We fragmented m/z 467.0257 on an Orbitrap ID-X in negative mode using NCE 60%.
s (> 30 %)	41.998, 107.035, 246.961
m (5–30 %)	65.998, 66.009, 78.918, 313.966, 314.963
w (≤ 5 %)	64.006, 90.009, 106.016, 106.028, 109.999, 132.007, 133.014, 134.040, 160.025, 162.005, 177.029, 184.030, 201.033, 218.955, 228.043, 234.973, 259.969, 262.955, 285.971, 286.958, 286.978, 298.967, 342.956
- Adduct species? [M-H]-
- Empirical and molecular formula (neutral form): C20H14BrFN6O2
- Product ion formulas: 78.918 Br-, 41.998 CNO-
- Which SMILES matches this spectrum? Cn1c(=O)[nH]c(=O)c2c1n1c(-c3ccc(Br)cc3)nnc1n2Cc1ccc(F)cc1
